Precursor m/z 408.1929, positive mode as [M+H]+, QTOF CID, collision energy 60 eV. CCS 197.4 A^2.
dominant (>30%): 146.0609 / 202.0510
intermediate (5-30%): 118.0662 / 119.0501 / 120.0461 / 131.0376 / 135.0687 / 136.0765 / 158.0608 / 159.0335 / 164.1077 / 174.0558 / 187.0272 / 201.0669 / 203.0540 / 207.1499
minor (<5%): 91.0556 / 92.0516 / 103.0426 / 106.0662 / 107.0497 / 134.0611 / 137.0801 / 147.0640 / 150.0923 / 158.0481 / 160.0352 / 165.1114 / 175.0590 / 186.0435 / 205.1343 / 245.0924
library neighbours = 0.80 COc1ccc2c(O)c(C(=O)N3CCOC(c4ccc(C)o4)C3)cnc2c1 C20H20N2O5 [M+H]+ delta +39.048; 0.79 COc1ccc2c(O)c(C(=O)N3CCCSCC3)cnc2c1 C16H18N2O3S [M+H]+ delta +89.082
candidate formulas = C23H25N3O4 (+2.7 ppm), C18H31F2N3OS2 (-5.0 ppm), C16H27F6N3S (+6.5 ppm), C20H27ClFN5O (-7.8 ppm); 107 CHNOPSFCl formulas within 10 ppm
formula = C23H25N3O4
precursor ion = C23H26N3O4+
groups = amide, methoxy, aniline nitrogen, benzene ring, pyridine, piperazine
smiles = CCOc1ccccc1N1CCN(C(=O)c2cnc3cc(OC)ccc3c2O)CC1
